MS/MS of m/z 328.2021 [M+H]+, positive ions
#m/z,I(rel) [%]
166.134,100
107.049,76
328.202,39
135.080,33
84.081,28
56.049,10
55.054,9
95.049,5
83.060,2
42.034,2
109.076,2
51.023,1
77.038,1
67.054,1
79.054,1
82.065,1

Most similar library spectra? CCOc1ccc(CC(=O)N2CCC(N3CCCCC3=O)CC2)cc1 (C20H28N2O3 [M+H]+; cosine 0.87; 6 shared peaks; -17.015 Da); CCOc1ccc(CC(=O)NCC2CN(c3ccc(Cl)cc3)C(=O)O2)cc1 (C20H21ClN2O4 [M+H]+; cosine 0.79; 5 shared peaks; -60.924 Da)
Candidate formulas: C11H27ClFN7O (-0.4 ppm), C19H25N3O2 (+0.4 ppm), C14H28F3N3S (-2.4 ppm), C13H31Cl2N5 (-2.5 ppm); 13 CHNOPSFCl formulas within 5 ppm
Neutral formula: C19H25N3O2
Diagnostic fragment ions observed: 107.049 = hydroxybenzyl; 84.081 = tetrahydropyridinium (piperidine type)
Please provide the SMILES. c1(OCC)ccc(CC(=O)N2CCC(c3ccnn3C)CC2)cc1
MS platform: Orbitrap ID-X, MSn scans merged into one pseudo-MS2
Energy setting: stepped or merged NCE 20/30/40/60
